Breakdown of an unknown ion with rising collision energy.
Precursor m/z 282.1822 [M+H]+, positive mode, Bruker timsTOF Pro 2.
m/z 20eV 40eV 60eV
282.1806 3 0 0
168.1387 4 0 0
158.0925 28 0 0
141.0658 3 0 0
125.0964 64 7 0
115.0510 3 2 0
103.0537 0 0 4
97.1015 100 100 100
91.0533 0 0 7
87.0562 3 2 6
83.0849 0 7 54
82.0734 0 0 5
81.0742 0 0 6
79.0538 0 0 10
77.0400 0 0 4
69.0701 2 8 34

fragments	158.0925 C6H12N3O2+, 125.0964 C8H13O+, 97.1015 C7H13+, 83.0849 C6H11+, 69.0701 C5H9+
formula	C14H23N3O3
smiles	COCc1noc(C(C)NC(=O)CC2CCCCC2)n1
